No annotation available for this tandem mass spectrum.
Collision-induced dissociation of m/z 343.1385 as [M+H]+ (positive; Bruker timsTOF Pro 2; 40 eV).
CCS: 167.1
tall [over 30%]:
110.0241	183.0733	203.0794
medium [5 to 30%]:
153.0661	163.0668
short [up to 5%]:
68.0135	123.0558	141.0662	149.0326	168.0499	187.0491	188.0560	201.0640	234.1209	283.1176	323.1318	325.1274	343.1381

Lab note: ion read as [M+H]+, so M = 343.1385 - 1.0073 = 342.1312 Da.
Elemental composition C15H17F3N4O2 (+2.5 ppm, RDBE 8), picked from 68 formulas within 10 ppm.
Formulas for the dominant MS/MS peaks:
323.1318 C15H17F2N4O2+, loss of hydrogen fluoride (FH)
203.0794 C9H10F3N2+, loss of C6H8N2O2
183.0733 C9H9F2N2+, loss of C6H9FN2O2
163.0668 C9H8FN2+, loss of C6H10F2N2O2
153.0661 C7H9N2O2+, loss of C8H9F3N2
110.0241 C5H4NO2+, loss of C10H14F3N3
ID: Cc1ocnc1C(=O)N(C)CC1CCc2nc(C(F)(F)F)cn2C1  FORMULA: C15H17F3N4O2
